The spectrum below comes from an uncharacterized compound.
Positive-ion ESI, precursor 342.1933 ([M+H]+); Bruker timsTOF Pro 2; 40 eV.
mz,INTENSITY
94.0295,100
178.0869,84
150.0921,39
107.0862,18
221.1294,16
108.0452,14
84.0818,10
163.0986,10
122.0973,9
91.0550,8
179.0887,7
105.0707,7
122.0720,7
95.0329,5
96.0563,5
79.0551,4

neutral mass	341.1852
precursor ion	C18H24N5O2+
fragments	221.1294 C12H17N2O2+, 178.0869 C10H12NO2+, 150.0921 C9H12NO+, 108.0452 C6H6NO+, 94.0295 C5H4NO+
formula	C18H23N5O2
rdbe	10
groups	amide, phenol, aniline nitrogen, pyridine, piperazine, pyrimidine
smiles	N1(C(=O)c2cc(O)nc(CC(C)C)c2)CCN(c2ncccn2)CC1
